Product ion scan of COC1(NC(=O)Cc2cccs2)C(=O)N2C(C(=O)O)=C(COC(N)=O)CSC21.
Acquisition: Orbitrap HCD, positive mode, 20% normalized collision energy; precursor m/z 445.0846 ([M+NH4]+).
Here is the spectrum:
m/z 171.0586 = 4 / 197.0374 = 17 = C8H9N2O2S+ / 198.0215 = 12 = C8H8NO3S+ / 215.0483 = 100 = C8H11N2O3S+ / 277.0459 = 5 / 295.0562 = 3 = C12H11N2O7+ / 321.0373 = 3 = C14H13N2O3S2+ / 339.0471 = 18 = C14H15N2O4S2+
